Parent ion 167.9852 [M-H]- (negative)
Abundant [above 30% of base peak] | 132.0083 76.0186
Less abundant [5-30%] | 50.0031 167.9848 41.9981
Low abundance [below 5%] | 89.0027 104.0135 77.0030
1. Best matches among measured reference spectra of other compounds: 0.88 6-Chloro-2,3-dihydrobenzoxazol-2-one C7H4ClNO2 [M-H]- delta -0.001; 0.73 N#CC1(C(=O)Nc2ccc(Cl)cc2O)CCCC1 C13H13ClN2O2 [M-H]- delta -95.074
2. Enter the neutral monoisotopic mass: 168.9931
3. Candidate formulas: C6H4NO3P (-2.4 ppm), C7H4ClNO2 (-3.4 ppm)
4. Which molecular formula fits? C7H4ClNO2
5. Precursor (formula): C7H3ClNO2-
6. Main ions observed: 132.0083 C7H2NO2-; 41.9981 CNO-
7. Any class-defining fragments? 41.9981 = cyanate
8. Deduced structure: O=c1[nH]c2cc(Cl)ccc2o1
9. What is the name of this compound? chlorzoxazone
10. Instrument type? Orbitrap ID-X
11. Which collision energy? 60% (normalized)
